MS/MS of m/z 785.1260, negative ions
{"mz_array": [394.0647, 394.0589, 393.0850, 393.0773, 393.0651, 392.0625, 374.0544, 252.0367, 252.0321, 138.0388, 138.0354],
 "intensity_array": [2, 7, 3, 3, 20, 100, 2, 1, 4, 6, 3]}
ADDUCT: [2M-H]-
FORMULA: C21H13ClFN3O2
RDBE: 16
SMILES: N(C(=O)c1ccc(F)cc1)c1ccc(Cl)cc1-c1nc2ccccc2nc1O
NAME: N-[4-chloro-2-(3-hydroxyquinoxalin-2-yl)phenyl]-4-fluorobenzamide
INSTRUMENT: Bruker timsTOF Pro 2
COLLISION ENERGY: 20/40/60 eV combined
